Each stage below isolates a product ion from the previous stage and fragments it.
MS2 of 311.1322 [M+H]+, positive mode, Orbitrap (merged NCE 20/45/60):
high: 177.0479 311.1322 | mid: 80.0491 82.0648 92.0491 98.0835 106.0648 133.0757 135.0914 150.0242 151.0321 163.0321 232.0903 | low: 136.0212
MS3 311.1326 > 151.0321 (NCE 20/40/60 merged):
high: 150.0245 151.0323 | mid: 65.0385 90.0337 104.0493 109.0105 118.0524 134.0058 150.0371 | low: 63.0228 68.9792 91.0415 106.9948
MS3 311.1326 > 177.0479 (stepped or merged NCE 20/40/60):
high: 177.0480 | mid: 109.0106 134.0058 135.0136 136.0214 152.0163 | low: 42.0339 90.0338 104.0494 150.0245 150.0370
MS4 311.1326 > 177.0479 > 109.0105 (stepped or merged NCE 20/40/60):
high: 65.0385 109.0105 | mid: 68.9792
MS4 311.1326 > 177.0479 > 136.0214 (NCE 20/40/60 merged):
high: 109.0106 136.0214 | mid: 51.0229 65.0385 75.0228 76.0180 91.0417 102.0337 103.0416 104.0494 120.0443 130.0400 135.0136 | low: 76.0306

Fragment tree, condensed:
C17H19N4S+ -(C10H12N2)-> C7H7N2S+
C17H19N4S+ -(C8H10N2)-> C9H9N2S+ -(C2H3N)-> C7H6NS+
1. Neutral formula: C17H18N4S
2. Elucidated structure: c1ccc2c(N3CCN(Cc4ccncc4)CC3)nsc2c1
